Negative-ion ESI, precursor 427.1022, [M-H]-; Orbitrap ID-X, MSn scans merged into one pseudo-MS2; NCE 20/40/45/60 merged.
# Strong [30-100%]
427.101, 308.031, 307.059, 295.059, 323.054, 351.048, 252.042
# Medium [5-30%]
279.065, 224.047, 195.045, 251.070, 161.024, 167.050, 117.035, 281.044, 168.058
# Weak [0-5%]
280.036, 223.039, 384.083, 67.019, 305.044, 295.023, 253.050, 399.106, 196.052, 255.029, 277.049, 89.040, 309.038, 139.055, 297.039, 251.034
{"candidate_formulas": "C12H18F2N6O9 (-2.0 ppm), C22H20O9 (-2.9 ppm), C21H18ClF5N2 (+3.8 ppm); 139 CHNOPSFCl formulas within 5 ppm", "formula": "C22H20O9", "fragments": "351.048 C19H11O7-; 323.054 C18H11O6-; 308.031 C17H8O6-; 307.059 C18H11O5-; 295.059 C17H11O5-", "class": "1-benzopyrans", "smiles": "CC(C)(O)CC(O)c1ccc(O)c2c(=O)c3c(O)c4c(cc3oc12)OC1OC=CC41O"}
